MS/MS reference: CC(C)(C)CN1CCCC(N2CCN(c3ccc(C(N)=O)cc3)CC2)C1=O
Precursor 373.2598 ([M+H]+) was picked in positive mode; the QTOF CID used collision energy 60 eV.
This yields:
mz           Abund        Ion
163.088      100          C9H11N2O+
147.056      70           C8H7N2O+
175.088      51           C10H11N2O+
140.144      46           C9H18N+
229.122      36
203.106      28
258.161      27           C15H20N3O+
120.082      24           C8H10N+
187.088      22           C11H11N2O+
70.066       16           C4H8N+
149.072      16           C8H9N2O+
204.114      16           C11H14N3O+
Collision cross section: 201.8
